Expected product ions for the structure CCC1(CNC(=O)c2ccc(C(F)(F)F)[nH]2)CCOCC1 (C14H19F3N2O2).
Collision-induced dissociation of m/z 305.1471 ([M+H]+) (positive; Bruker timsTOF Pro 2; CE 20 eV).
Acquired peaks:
faint (<5%): [83.085 148.036 170.118]
moderate (5-30%): [109.101 126.128 127.112 179.043 287.136]
intense (>30%): [144.139 162.016 191.043 305.148]
CCS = 166.7
